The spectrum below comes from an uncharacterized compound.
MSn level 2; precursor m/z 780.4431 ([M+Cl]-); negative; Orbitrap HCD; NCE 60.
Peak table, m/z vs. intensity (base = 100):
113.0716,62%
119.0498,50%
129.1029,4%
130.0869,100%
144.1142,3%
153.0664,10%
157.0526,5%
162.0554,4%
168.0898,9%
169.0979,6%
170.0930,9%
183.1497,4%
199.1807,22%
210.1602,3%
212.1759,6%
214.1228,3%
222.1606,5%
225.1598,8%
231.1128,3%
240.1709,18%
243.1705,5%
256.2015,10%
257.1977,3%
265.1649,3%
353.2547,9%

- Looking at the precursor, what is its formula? C38H63ClN7O8-
- Formula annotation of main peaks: 243.1705 C12H23N2O3-; 222.1606 C12H20N3O-; 212.1759 C11H22N3O-; 199.1807 C11H23N2O-; 169.0979 C8H13N2O2-; 130.0869 C6H12NO2-; 119.0498 C8H7O-; 113.0716 C5H9N2O-
- Loss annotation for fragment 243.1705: C26H40ClN5O5
- Neutral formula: C38H63N7O8
- What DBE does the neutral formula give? 11
- What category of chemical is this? Amino acids, peptides, and analogues
- Substructures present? carboxylic acid; amide; phenol; primary amine; benzene ring; pyrrolidine
- Propose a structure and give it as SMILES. CCC(C)C(NC(=O)C(Cc1ccc(O)cc1)NC(=O)C1CCCN1C(=O)C(NC(=O)C(N)CCCCN)C(C)CC)C(=O)NC(CC(C)C)C(=O)O
- Common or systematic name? Neuromedin N
